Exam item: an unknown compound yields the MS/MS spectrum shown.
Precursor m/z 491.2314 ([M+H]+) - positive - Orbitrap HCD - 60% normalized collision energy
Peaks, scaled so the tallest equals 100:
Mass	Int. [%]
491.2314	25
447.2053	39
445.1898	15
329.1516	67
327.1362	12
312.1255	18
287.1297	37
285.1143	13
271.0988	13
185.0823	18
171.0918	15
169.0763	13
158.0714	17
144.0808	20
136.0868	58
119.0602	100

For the [M+H]+ case the neutral comes to 491.2314 - 1.0073 = 490.2241 Da.
Note: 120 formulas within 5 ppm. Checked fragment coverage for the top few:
C25H27FN8O2 0.0 ppm, 100%
C26H31N6O2P -1.0 ppm, 100%
C27H31ClN6O -1.4 ppm, 100%
C28H26N8O +2.4 ppm, 100%
Parsimony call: C28H26N8O (+2.4 ppm, RDBE 20) beats C25H27FN8O2, which covers the fragments equally but needs more heteroatom kinds.
Reading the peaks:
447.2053 C26H23N8+, loss of C2H4O
445.1898 C26H21N8+, loss of C2H6O
287.1297 C18H15N4+, loss of C10H12N4O
185.0823 C10H9N4+, loss of C18H18N4O
144.0808 C10H10N+, loss of C18H17N7O
Spectrum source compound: Cc1ccc(-c2ncn(-c3ccc(Nc4nccc(-c5cccc(N6CCOCC6)c5)n4)cc3)n2)cn1, C28H26N8O.
